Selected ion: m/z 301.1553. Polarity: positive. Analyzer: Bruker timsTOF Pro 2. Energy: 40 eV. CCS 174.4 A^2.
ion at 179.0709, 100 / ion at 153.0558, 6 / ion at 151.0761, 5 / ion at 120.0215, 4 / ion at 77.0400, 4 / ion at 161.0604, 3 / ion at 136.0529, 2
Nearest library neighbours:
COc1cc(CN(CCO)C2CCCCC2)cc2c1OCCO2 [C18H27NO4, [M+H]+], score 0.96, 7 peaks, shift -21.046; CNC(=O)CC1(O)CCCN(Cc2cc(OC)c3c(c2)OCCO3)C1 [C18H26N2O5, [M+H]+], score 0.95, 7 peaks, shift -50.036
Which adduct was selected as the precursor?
[M+H]+
Candidate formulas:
C10H20N8OS (-0.2 ppm), C17H20N2O3 (+2.1 ppm), C13H24F3O2P (+4.7 ppm), C8H25N6O2PS (-5.7 ppm), C17H20F4 (-7.0 ppm); 33 CHNOPSFCl formulas within 10 ppm
Composition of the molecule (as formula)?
C17H20N2O3
Write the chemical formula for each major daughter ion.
179.0709 C10H11O3+; 161.0604 C10H9O2+; 153.0558 C8H9O3+; 151.0761 C9H11O2+; 120.0215 C7H4O2+; 77.0400 C6H5+
Name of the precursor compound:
[(8-methoxy-2,3-dihydro-1,4-benzodioxin-6-yl)methyl][1-(pyridin-3-yl)ethyl]amine
Inferred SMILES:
COc1cc(CNC(C)c2cccnc2)cc2c1OCCO2
